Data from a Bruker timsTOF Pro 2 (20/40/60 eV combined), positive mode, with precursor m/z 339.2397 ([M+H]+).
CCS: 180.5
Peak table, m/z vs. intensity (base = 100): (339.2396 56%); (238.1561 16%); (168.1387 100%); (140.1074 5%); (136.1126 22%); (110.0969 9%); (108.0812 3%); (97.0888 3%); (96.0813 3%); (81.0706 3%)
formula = C17H30N4O3
smiles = COC1CCN(C2CCCC2N(C)CC(=O)N2CCNC(=O)C2)C1
name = 4-(2-{[(1R,2S)-2-(3-methoxypyrrolidin-1-yl)cyclopentyl](methyl)amino}acetyl)piperazin-2-one
